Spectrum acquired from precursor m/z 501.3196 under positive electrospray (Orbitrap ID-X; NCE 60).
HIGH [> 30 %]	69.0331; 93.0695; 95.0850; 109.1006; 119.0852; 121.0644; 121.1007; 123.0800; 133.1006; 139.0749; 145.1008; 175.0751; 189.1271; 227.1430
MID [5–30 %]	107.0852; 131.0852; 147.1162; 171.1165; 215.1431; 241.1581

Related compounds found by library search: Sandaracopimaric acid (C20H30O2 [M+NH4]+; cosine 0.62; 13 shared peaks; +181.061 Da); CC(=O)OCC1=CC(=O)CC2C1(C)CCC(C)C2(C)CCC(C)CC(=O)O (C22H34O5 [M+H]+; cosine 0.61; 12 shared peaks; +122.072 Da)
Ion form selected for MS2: [M+H-H2O]+
Candidate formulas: C20H48Cl2N8O3 (+0.5 ppm), C22H38F4N10 (+2.3 ppm), C30H46O7 (-2.8 ppm); 70 CHNOPSFCl formulas within 5 ppm
So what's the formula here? C30H46O7
What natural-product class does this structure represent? Terpenoids > Triterpenoids > Lanostane, Tirucallane and Euphane triterpenoids
Substructure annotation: carboxylic acid, ketone, alcohol, steroid-type tetracycle
Compound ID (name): Ganoderic Acid C2
Elucidated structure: CC(CC(=O)CC(C)C1CC(O)C2(C)C3=C(C(=O)CC12C)C1(C)CCC(O)C(C)(C)C1CC3O)C(=O)O
